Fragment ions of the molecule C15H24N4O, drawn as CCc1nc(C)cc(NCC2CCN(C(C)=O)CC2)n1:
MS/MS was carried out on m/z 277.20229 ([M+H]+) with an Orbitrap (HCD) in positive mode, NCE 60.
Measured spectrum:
STRONG (> 30 %):
98.09604
MEDIUM (5–30 %):
44.04932, 56.04924, 69.06955, 83.06001, 138.10222
WEAK (≤ 5 %):
42.03368, 70.06479, 72.08042, 121.07575, 122.08347, 150.10223
